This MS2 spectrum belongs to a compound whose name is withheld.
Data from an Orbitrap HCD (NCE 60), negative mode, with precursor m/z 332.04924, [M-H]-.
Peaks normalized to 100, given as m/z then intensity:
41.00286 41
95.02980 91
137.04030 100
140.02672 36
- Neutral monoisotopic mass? 333.0568
- The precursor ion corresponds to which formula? C17H12ClFNO3-
- Note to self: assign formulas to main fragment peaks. 137.04030 C8H6FO-, 95.02980 C6H4F-, 41.00286 C2HO-
- Assign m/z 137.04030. C8H6FO-
- If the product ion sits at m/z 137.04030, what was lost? C9H6ClNO2
- What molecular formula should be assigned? C17H13ClFNO3
- Unsaturation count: 11
- Can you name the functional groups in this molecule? amide, ketone, benzene ring, aryl fluoride, aryl chloride
- Candidate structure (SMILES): Cc1ccc(Cl)cc1NC(=O)C(=O)C=C(O)c1ccc(F)cc1
- Any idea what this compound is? SEC inhibitor KL-2
